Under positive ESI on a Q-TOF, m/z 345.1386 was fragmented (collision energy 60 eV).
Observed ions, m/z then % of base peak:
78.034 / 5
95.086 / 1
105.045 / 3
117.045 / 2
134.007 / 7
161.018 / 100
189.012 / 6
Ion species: [M+H]+. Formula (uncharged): C17H20N4O2S. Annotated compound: 3-{1-[2-(pyridin-2-yl)-1,3-thiazole-5-carbonyl]piperidin-3-yl}propanamide. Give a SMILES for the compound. NC(=O)CCC1CCCN(C(=O)c2cnc(-c3ccccn3)s2)C1.
